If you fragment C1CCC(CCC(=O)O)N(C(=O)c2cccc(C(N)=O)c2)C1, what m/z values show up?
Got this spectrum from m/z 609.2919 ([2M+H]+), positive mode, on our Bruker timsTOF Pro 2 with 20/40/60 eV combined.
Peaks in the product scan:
m/z	int [%]	ion
305.1498	100	C16H21N2O4+
288.1242	8	C16H18NO4+
166.0501	3
149.0229	2
148.0400	69	C8H6NO2+
140.1082	7	C8H14NO+
120.0464	4	C7H6NO+
CCS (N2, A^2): 228.3
